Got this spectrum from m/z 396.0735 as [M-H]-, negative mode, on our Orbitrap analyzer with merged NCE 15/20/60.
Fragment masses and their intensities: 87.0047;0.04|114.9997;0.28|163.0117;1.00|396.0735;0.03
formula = C16H14F3N5O2S
smiles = Cn1nc(-c2cccs2)cc1C(=O)NCCn1nc(C(F)(F)F)ccc1=O
